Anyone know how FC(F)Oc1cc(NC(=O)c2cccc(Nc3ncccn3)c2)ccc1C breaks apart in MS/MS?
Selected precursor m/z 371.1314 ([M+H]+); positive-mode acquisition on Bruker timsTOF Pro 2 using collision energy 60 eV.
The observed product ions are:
strong (>30%): 170.0718 [C10H8N3+]
medium (5-30%): 92.0494 [C6H6N+] 102.0340 [C7H4N+] 143.0609 144.0592 169.0645
weak (<5%): 79.0289 [C4H3N2+] 116.0496 [C8H6N+] 130.0291 [C8H4NO+] 172.0858 [C10H10N3+] 198.0669 233.0717
Collision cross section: 182.8
